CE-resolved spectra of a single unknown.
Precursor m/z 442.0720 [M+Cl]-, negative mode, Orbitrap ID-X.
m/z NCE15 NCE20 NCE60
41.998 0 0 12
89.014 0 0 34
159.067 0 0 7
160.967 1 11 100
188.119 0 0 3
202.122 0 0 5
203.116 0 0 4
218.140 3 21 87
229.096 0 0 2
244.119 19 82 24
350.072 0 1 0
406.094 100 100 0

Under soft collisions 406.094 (C17H18Cl2N7O-) leads; under hard collisions 160.967 (C5H3Cl2N2-) leads.
formula	C17H19Cl2N7O
smiles	Cc1nn(C)c2nc(NNC(=O)Nc3cc(Cl)nc(Cl)c3)cc(C(C)C)c12
